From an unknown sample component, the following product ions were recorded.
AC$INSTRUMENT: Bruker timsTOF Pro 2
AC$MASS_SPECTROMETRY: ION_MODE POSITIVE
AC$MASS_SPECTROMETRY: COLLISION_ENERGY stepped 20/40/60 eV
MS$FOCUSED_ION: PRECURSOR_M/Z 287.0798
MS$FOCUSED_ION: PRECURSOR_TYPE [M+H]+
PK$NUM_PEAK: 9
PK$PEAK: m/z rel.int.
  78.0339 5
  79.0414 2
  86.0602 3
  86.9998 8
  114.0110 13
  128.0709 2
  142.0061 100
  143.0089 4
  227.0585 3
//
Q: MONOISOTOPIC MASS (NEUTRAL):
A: 286.0720
Q: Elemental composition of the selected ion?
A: C12H16ClN2O4+
Q: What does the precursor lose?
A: C2H4O2 (acetic acid) to 227.0585
Q: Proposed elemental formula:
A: C12H15ClN2O4
Q: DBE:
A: 6
Q: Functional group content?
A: carboxylic acid, amide, morpholine, aryl chloride
Q: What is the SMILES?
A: Cn1cc(Cl)cc1C(=O)N1CCOCC1CC(=O)O
